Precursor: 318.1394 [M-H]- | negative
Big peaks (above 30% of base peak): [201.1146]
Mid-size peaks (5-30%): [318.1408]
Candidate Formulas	C15H21N5OS (0.0 ppm), C10H24F2N3O4P (-1.8 ppm), C12H22FN5O2S (-3.6 ppm); 16 CHNOPSFCl formulas within 5 ppm
Formula	C15H21N5OS
Rdbe	8
Smiles	c1cc(CNc2nc(C(C)OC)ns2)cc(N2CCCC2)n1
Instrument	Orbitrap ID-X
Collision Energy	NCE 30
